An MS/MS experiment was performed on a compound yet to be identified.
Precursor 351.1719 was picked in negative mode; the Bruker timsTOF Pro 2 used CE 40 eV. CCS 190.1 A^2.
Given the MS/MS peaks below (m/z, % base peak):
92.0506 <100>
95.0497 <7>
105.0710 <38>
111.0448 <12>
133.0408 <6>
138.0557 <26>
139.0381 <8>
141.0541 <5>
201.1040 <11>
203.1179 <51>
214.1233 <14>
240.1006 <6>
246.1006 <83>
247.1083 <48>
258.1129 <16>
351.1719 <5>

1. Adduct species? [M-H]-
2. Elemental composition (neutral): C21H24N2O3
3. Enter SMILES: Cc1ccccc1CN(Cc1ccccn1)C(=O)C1CCC(C(=O)O)C1
4. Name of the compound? 3-{[(2-methylphenyl)methyl][(pyridin-2-yl)methyl]carbamoyl}cyclopentane-1-carboxylic acid
